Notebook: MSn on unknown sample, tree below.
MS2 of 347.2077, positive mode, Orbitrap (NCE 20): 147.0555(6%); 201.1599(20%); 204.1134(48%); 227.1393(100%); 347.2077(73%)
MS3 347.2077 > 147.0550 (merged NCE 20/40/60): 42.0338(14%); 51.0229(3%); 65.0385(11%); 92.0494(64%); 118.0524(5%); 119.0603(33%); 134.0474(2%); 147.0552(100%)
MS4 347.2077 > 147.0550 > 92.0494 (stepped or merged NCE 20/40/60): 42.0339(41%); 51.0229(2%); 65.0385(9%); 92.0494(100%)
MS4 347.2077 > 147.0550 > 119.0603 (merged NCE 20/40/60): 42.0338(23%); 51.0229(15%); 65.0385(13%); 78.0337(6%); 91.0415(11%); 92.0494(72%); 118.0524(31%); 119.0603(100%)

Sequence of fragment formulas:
C18H27N4O3+ -(C10H20N2O2)-> C8H7N2O+ -(C2HNO)-> C6H6N+
C18H27N4O3+ -(C10H20N2O2)-> C8H7N2O+ -(CO)-> C7H7N2+
Which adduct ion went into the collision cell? [M+H]+
Which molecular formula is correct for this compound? C18H26N4O3
Structure, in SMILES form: COC(=O)C1CCN(CCCNC(=O)c2cc3c(ccn3C)[nH]2)CC1
